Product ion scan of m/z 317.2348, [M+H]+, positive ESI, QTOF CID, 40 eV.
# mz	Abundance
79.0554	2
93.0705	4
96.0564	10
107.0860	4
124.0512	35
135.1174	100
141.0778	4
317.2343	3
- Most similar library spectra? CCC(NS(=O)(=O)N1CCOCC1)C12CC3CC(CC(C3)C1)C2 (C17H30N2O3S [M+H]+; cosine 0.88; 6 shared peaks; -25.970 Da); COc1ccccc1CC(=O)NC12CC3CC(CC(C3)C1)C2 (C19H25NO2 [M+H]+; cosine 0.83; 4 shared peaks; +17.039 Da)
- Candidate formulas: C18H28N4O (+3.8 ppm), C8H26F2N10O (+5.1 ppm), C13H28F4N4 (+7.9 ppm), C11H25FN10 (+8.7 ppm); 10 CHNOPSFCl formulas within 10 ppm
- Top-ranked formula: C18H28N4O
- Functional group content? amide
- Annotated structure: C12CC3CC(C1)CC(C(CC)NC(=O)CCc1nnc[nH]1)(C3)C2
- Name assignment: N-[1-(adamantan-1-yl)propyl]-3-(4H-1,2,4-triazol-3-yl)propanamide
